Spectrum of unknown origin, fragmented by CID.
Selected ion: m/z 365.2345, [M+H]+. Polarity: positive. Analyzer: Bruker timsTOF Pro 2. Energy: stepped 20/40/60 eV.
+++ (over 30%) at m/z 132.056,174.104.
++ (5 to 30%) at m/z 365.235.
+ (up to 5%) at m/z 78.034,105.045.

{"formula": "C22H28N4O", "name": "4-(4-methylphenoxy)-1-{[1-(propan-2-yl)-1H-pyrazolo[3,4-b]pyridin-5-yl]methyl}piperidine", "smiles": "Cc1ccc(OC2CCN(Cc3cnc4c(cnn4C(C)C)c3)CC2)cc1"}
